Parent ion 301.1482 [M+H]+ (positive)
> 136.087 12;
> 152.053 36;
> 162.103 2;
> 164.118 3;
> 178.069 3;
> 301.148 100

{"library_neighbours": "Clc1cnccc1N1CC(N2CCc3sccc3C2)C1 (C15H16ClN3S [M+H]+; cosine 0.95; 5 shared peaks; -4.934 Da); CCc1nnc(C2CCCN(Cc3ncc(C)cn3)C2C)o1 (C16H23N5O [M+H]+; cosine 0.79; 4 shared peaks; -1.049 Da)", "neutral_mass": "300.1409", "candidate_formulas": "C16H20N4S (+0.2 ppm), C14H22FN2O2P (+2.1 ppm), C13H27ClFO2P (-4.0 ppm), C15H24O4S (+4.6 ppm); 15 CHNOPSFCl formulas within 5 ppm", "formula": "C16H20N4S", "fragments": "164.118 C9H14N3+; 152.053 C8H10NS+; 136.087 C7H10N3+", "groups": "tertiary amine; thiophene; pyrimidine", "smiles": "Cc1ncnc(N2CC(N3CCc4sccc4C3)C2)c1C", "instrument": "Orbitrap ID-X", "collision_energy": "NCE 20"}
